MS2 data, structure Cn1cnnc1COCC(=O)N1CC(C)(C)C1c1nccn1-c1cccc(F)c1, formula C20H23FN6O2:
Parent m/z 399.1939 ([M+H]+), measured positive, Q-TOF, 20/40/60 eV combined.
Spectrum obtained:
strong (>30%): 96.056 154.062 217.114
medium (5-30%): 126.066 399.195
weak (<5%): 109.045 136.056 183.088
Ion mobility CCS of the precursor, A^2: 187.3
